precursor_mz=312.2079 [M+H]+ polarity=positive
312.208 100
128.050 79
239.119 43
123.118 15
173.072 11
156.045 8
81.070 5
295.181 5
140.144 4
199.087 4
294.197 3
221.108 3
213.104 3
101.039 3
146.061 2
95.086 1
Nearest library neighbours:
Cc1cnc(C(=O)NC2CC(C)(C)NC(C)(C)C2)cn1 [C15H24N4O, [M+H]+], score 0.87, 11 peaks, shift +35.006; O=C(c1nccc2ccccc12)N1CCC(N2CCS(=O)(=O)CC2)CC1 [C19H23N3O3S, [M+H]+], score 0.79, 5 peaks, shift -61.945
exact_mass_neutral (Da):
311.1998
Formula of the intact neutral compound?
C19H25N3O
Annotation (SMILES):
CC1(C)CC(NC(=O)c2nccc3ccccc23)CC(C)(C)N1
Instrument:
Bruker timsTOF Pro 2
Collision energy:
20/40/60 eV combined
Collision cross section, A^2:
177.4
